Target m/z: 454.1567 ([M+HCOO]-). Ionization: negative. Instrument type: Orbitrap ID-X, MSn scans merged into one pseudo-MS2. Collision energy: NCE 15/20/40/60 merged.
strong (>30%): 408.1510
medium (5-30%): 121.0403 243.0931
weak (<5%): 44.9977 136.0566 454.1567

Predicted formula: C23H21F2N3O2
What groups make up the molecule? amide; benzene ring; pyridine; aryl fluoride
What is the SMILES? Cc1cc(CNC(=O)c2cncc(C(=O)NCc3ccc(F)c(C)c3)c2)ccc1F
